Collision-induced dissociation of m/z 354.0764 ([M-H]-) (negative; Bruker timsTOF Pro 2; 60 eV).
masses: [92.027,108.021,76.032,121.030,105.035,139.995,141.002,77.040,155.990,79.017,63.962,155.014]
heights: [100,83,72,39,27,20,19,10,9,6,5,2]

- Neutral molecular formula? C14H17N3O6S
- Which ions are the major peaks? 141.002 C6H5O2S-; 121.030 C7H5O2-; 108.021 C4H2N3O-; 105.035 C7H5O-; 76.032 C6H4-
- Structural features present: carboxylic acid, methoxy, sulfonamide, benzene ring, pyrazole
- Suggested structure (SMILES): CCOc1ccc(S(=O)(=O)Nc2cn(C)nc2OC)cc1C(=O)O
